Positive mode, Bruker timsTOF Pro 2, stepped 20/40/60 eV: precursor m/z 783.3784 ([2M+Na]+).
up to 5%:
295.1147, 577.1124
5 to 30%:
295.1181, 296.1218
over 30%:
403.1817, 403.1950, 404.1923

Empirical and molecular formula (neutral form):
C20H24N6O2
Total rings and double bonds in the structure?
12
Anyone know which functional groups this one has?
amide, tertiary amine, pyridine, piperidine, pyrazole
Which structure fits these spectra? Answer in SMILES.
Cc1cccnc1NC(=O)C1CCCN(Cc2cc(-c3cnn(C)c3)no2)C1
